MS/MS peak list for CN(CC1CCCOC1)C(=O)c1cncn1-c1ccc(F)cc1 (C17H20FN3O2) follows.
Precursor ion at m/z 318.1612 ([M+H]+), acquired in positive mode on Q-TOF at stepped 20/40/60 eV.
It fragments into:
318.162   1.000 C17H21FN3O2+
189.046   0.757 C10H6FN2O+
134.041   0.262
97.065   0.054 C6H9O+
161.052   0.047 C9H6FN2+
107.029   0.023
Ion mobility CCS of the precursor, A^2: 173.7
